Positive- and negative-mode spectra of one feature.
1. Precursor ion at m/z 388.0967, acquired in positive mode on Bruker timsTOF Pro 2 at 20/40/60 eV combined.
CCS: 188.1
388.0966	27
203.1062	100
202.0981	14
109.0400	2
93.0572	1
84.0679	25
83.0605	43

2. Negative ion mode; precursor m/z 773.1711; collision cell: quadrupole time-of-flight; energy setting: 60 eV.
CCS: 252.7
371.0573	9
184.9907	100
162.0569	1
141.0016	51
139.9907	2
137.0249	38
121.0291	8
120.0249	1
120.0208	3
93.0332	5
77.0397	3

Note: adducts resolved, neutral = 387.0894 from 388.0967 as [M+H]+, 387.0892 from 773.1711 as [2M-H]-.
{"formula": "C18H17N3O5S", "fragments": "from the [2M-H]- precursor, 184.9907 C7H5O4S-; 141.0016 C6H5O2S-; 121.0291 C7H5O2-; 93.0332 C6H5O-", "smiles": "Cc1c(NS(=O)(=O)c2ccc(C(=O)O)cc2)c(=O)n(-c2ccccc2)n1C"}
